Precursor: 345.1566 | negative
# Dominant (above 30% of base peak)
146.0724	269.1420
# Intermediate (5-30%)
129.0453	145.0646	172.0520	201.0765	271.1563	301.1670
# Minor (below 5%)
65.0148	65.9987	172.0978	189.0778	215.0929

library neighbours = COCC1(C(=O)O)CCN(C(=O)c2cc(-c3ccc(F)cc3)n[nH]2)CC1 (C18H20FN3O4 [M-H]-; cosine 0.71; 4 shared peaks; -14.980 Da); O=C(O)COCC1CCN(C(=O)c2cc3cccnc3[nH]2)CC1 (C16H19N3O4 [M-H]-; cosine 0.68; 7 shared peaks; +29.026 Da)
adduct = [M-H]-
formula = C17H22N4O4
precursor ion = C17H21N4O4-
fragments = 301.1670 C16H21N4O2-; 269.1420 C15H17N4O-; 172.0520 C9H6N3O-; 146.0724 C8H8N3-; 129.0453 C8H5N2-
smiles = COCC1(C(=O)O)CCCN(C(=O)c2cnn3c(C)cc(C)nc23)C1
instrument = Bruker timsTOF Pro 2
collision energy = 40 eV
ccs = 187.9
